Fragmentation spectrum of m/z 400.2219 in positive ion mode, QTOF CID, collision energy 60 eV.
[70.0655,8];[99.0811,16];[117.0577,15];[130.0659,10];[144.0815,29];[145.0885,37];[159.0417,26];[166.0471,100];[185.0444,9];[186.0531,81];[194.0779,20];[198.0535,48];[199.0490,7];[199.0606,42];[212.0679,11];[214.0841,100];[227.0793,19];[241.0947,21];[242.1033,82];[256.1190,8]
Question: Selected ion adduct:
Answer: [M+H]+
Question: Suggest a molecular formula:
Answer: C20H28F3N3O2
Question: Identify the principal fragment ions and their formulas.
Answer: 242.1033 C12H13F3N2+, 241.0947 C12H12F3N2+, 214.0841 C11H11F3N+, 199.0606 C10H8F3N+, 198.0535 C10H7F3N+, 194.0779 C11H10F2N+, 186.0531 C9H7F3N+, 159.0417 C8H6F3+
Question: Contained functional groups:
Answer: amide; methoxy; tertiary amine; aniline nitrogen; benzene ring; piperazine; trifluoromethyl
Question: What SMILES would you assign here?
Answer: COCC1(C(=O)NCc2cc(C(F)(F)F)ccc2N2CCN(C)CC2)CCC1
